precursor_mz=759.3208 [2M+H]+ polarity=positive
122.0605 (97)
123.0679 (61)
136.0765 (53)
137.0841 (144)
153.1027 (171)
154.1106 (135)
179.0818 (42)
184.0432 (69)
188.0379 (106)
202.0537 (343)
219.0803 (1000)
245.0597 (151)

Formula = C18H25N3O4S
Groups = amide; sulfone; urea; benzene ring
Smiles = CNC(=O)C1CCS(=O)(=O)C12CN(C(=O)NCCc1cccc(C)c1)C2
Instrument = Bruker timsTOF Pro 2
Collision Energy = 60 eV
Ccs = 270.6
